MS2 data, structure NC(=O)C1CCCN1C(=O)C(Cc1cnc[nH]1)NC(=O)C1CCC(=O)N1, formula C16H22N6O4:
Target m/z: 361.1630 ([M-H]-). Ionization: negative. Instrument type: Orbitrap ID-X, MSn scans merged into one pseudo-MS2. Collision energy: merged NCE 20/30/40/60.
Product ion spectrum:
strong (>30%): 58.030 108.057 124.040 132.057 167.046 203.093 247.083 263.114 361.162
medium (5-30%): 41.998 67.030 91.030 131.049 152.083 343.153
